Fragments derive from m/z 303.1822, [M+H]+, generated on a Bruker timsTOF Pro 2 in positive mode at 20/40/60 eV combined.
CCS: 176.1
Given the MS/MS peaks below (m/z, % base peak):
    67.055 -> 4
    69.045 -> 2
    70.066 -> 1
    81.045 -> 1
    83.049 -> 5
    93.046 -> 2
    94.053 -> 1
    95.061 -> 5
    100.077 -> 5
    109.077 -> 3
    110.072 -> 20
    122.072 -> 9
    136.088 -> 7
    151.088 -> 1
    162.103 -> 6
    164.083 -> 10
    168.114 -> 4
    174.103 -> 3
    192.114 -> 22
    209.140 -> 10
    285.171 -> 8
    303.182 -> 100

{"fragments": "209.140 C10H17N4O+, 192.114 C10H14N3O+, 110.072 C5H8N3+", "formula": "C16H22N4O2", "rdbe": "8", "smiles": "Cc1nccc(NC2COCCC2NC(=O)C2CC=CC2)n1"}
